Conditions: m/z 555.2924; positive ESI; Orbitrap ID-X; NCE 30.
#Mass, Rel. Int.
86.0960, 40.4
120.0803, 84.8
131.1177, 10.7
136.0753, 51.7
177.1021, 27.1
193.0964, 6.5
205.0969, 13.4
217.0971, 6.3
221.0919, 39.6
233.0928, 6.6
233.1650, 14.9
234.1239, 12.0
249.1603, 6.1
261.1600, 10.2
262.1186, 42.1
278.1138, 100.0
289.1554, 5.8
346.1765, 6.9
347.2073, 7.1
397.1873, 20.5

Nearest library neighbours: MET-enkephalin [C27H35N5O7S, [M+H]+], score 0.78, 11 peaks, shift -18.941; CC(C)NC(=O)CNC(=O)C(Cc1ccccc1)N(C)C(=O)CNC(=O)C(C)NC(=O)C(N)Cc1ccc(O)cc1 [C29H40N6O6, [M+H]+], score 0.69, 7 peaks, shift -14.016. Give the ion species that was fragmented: [M+H]+. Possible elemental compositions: C28H38N6O6 (-0.3 ppm), C21H41ClF2N10OS (+1.6 ppm), C27H43ClN4O6 (-3.6 ppm); 161 CHNOPSFCl formulas within 5 ppm. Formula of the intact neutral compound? C28H38N6O6. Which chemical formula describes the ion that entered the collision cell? C28H39N6O6+. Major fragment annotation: 397.1873 C21H25N4O4+; 278.1138 C13H16N3O4+; 262.1186 C13H16N3O3+; 221.0919 C11H13N2O3+; 177.1021 C10H13N2O+; 136.0753 C8H10NO+; 120.0803 C8H10N+; 86.0960 C5H12N+. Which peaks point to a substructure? 136.0753 = tyrosine immonium; 120.0803 = phenylalanine immonium; 86.0960 = leucine/isoleucine immonium. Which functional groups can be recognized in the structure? amide, phenol, primary amine, benzene ring. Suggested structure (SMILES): CC(C)CC(NC(=O)C(Cc1ccccc1)NC(=O)CNC(=O)CNC(=O)C(N)Cc1ccc(O)cc1)C(N)=O. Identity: Leu-Enkephalin amide.
